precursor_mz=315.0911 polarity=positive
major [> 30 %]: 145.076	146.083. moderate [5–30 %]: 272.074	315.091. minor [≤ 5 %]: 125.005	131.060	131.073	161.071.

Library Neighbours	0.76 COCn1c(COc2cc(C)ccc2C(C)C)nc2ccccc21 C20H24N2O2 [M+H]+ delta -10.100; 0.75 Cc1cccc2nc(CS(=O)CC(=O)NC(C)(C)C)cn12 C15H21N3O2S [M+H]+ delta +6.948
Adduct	[M+H]+
Candidate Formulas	C15H14N4O2S (+0.2 ppm), C23H10N2 (-1.8 ppm), C12H12F2N4O4 (+3.7 ppm), C14H18O6S (+4.5 ppm); 29 CHNOPSFCl formulas within 5 ppm
Formula	C15H14N4O2S
Rdbe	11
Smiles	c1(-n2nnnc2CS(=O)(=O)c2ccccc2)ccc(C)cc1
Instrument	Orbitrap ID-X
Collision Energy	NCE 20%
